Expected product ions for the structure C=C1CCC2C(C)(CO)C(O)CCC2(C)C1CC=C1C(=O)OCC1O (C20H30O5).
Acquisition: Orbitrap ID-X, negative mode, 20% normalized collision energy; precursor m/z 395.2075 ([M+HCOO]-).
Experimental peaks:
44.9978(100) (CHO2-)
287.2007(33) (C19H27O2-)
331.1903(45) (C20H27O4-)
349.2011(3) (C20H29O5-)
